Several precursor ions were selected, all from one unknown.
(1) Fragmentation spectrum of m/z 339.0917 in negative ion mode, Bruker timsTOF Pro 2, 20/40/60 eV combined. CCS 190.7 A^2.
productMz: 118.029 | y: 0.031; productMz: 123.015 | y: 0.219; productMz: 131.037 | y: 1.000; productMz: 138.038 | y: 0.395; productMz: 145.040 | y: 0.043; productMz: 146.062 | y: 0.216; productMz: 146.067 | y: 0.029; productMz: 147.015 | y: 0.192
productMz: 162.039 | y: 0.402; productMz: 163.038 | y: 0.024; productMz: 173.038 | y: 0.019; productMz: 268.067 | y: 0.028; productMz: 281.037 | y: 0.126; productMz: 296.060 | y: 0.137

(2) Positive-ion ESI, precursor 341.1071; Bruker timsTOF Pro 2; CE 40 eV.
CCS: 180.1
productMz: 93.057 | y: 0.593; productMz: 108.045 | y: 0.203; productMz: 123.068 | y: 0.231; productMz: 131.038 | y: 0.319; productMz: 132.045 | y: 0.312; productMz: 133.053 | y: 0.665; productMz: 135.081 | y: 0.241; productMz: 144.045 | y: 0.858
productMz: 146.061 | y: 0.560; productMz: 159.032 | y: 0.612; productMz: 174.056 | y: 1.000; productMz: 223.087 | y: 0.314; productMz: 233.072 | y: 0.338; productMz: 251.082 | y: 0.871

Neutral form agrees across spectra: 340.0990 from 339.0917 as [M-H]-; 340.0998 from 341.1071 as [M+H]+.
Formula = C17H16N4O2S
Fragments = from the [M-H]- precursor, 147.015 C8H5NS-, 145.040 C8H5N2O-, 138.038 C7H8NS-, 123.015 C6H5NS-, 118.029 C7H4NO-
Smiles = c1cc(-n2cc(C(=O)Nc3cccc(SC)c3)nn2)ccc1OC
